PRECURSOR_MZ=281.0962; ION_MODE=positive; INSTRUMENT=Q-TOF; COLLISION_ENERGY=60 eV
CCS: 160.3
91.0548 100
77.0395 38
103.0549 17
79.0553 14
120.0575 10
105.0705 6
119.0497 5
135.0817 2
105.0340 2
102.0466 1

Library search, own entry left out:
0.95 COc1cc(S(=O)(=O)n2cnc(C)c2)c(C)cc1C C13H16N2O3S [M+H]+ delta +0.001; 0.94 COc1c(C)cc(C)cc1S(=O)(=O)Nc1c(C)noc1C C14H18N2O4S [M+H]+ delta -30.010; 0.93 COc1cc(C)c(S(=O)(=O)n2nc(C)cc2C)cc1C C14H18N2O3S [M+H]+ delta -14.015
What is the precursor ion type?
[M+H]+
Suggest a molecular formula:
C13H16N2O3S
Informative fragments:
77.0395 = phenyl
Structural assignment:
COc1cc(S(=O)(=O)n2ccc(C)n2)c(C)cc1C
